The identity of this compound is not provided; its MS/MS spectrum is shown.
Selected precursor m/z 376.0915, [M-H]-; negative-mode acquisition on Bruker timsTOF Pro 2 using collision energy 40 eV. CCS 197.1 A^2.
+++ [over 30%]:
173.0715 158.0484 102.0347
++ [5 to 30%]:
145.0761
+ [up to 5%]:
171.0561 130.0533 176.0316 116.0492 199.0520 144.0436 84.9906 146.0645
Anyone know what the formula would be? C18H14F3N3O3
Which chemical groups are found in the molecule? amide; benzene ring; trifluoromethyl
Enter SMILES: c12ccccc1c(CC(=O)Nc1cccc(OC(F)(F)F)c1)nn(C)c2=O
Q: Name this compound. 2-(3-methyl-4-oxo-3,4-dihydrophthalazin-1-yl)-N-[3-(trifluoromethoxy)phenyl]acetamide
